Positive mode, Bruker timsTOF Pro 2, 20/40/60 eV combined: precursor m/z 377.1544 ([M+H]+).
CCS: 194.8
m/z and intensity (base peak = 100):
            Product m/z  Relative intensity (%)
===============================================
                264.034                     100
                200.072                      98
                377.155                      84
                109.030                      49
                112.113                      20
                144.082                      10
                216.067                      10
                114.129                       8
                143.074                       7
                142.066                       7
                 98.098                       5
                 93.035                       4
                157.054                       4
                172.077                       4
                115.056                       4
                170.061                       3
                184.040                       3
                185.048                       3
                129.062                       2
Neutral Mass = 376.1457
Precursor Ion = C19H25N2O4S+
Fragments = 264.034 C12H10NO4S+; 200.072 C12H10NO2+; 144.082 C10H10N+; 143.074 C10H9N+; 142.066 C10H8N+; 114.129 C7H16N+; 112.113 C7H14N+; 109.030 C6H5O2+
Formula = C19H24N2O4S
Rdbe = 9
Groups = amide; sulfonamide; benzene ring; piperidine; furan
Smiles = Cc1ccoc1C(=O)Nc1ccc(S(=O)(=O)N2CC(C)CC(C)C2)cc1
Name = N-{4-[(3,5-dimethylpiperidin-1-yl)sulfonyl]phenyl}-3-methylfuran-2-carboxamide
